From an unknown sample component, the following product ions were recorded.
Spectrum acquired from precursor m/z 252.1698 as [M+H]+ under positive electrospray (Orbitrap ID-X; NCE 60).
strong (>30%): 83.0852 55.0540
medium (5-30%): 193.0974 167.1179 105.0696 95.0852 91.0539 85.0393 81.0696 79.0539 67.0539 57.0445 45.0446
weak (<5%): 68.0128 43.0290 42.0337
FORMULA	C13H21N3O2
SMILES	CC(C)NC(=O)Nc1cc(C2(C)CCCC2)on1
